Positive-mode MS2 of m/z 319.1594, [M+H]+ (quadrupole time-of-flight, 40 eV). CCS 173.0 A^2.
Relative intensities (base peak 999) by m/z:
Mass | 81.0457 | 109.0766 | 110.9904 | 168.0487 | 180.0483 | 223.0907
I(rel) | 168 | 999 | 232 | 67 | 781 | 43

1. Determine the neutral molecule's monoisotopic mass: 318.1514
2. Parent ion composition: C16H23N4OS+
3. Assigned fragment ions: 180.0483 C9H10NOS+, 168.0487 C8H10NOS+, 110.9904 C5H3OS+, 109.0766 C6H9N2+, 81.0457 C4H5N2+
4. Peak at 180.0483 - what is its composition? C9H10NOS+
5. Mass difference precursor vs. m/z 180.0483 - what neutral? C7H13N3
6. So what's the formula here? C16H22N4OS
7. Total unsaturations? 8
8. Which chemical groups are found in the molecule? amide; tertiary amine; thiophene; imidazole
9. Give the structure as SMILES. CCn1ccnc1CN1CCCN(C(=O)c2ccsc2)CC1
